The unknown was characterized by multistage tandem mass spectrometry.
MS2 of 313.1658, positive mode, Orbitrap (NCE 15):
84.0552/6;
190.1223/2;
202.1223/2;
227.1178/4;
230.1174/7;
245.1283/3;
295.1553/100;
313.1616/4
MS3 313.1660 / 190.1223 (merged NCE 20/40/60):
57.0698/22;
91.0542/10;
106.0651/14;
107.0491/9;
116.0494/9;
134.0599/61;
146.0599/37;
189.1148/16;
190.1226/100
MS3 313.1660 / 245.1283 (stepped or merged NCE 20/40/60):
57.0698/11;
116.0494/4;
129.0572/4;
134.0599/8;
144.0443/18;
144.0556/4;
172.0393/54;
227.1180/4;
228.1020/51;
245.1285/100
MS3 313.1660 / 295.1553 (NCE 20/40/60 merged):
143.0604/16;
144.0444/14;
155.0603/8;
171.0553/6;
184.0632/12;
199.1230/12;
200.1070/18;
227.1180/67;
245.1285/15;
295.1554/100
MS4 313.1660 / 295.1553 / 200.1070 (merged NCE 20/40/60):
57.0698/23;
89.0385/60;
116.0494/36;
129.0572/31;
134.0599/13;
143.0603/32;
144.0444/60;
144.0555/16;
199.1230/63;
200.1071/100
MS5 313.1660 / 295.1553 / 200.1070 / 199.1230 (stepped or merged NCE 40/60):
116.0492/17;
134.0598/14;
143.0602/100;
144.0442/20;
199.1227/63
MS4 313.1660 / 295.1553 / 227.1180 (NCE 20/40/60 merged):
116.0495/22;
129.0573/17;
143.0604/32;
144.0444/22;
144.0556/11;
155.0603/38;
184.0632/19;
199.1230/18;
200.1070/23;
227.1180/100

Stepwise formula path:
C17H21N4O2+, minus C5H5N3O gives C12H16NO+
C17H21N4O2+, minus C3H4N2 gives C14H17N2O2+
C17H21N4O2+, minus H2O gives C17H19N4O+, minus C4H5N3 gives C13H14NO+
C17H21N4O2+, minus H2O gives C17H19N4O+, minus C3H4N2 gives C14H15N2O+
1. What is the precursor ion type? [M+H]+
2. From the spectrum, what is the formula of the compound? C17H20N4O2
3. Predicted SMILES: CC(C)Cn1ccc2c(OCC(=O)Nc3ccn[nH]3)cccc21
